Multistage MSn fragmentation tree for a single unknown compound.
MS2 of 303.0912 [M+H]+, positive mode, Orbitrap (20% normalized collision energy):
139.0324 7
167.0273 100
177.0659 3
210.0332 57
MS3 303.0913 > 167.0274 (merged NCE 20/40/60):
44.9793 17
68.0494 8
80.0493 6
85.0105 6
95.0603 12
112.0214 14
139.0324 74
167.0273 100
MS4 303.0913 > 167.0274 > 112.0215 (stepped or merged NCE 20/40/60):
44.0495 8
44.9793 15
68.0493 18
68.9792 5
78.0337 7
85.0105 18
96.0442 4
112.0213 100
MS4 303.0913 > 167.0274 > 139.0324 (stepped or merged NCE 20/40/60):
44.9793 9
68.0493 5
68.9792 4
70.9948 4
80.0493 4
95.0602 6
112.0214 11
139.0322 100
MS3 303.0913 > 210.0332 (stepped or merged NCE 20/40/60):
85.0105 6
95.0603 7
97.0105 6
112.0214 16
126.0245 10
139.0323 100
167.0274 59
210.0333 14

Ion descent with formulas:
C14H15N4O2S+ -(C7H8N2O)-> C7H7N2OS+ -(C2HNO)-> C5H6NS+
C14H15N4O2S+ -(C7H8N2O)-> C7H7N2OS+ -(CO)-> C6H7N2S+
C14H15N4O2S+ -(C6H7N)-> C8H8N3O2S+
- Which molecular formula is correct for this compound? C14H14N4O2S
- Structure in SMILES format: C(=O)(CSc1ccc(C)nn1)NC(=O)Nc1ccccc1
